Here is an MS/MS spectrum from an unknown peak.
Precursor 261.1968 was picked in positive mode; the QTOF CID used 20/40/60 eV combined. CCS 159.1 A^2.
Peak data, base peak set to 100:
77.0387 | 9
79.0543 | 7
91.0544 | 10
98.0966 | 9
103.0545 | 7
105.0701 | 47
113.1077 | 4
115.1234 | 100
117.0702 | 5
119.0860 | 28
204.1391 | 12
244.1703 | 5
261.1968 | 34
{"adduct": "[M+H]+", "formula": "C16H24N2O", "smiles": "Cc1ccccc1CCC(=O)N1CC(C)NC(C)C1", "name": "1-(3,5-dimethylpiperazin-1-yl)-3-(2-methylphenyl)propan-1-one"}
